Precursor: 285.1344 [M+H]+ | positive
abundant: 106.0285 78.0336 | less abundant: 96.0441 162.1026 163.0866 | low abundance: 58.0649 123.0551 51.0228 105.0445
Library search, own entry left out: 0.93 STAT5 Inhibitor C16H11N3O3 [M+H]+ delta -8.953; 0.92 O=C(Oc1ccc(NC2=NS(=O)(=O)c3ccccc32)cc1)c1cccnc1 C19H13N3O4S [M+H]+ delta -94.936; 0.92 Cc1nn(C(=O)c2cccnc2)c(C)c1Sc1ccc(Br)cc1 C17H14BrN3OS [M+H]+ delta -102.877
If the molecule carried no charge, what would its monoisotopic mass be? 284.1273
State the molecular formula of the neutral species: C15H16N4O2
Which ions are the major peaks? 163.0866 C9H11N2O+, 162.1026 C9H12N3+, 106.0285 C6H4NO+, 78.0336 C5H4N+, 58.0649 C3H8N+
Name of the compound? Nicaraven
Tentative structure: CC(CNC(=O)c1cccnc1)NC(=O)c1cccnc1
MS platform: Orbitrap ID-X
CE: NCE 60%
